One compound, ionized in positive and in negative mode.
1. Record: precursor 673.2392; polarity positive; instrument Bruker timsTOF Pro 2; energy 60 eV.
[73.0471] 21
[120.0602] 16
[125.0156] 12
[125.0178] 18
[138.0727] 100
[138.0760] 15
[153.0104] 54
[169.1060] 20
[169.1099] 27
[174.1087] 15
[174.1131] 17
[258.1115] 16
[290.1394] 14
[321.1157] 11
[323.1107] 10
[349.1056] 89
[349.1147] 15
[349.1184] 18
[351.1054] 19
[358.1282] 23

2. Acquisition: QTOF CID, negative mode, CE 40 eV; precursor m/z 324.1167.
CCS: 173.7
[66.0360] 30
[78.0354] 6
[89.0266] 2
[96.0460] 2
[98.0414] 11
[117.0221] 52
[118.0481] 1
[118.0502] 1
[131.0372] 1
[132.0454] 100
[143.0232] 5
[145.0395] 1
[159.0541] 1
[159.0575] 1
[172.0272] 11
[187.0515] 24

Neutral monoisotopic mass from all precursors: 325.1250 from 673.2392 as [2M+Na]+; 325.1240 from 324.1167 as [M-H]-.
FORMULA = C15H17F2N3O3
FRAGMENTS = from the [2M+Na]+ precursor, 138.0727 C5H10F2NO+, 120.0602 C5H8F2N+
NAME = N-[(4-cyano-3-methoxyphenyl)methyl]-4,4-difluoro-2-(hydroxymethyl)pyrrolidine-1-carboxamide
SMILES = COc1cc(CNC(=O)N2CC(F)(F)CC2CO)ccc1C#N
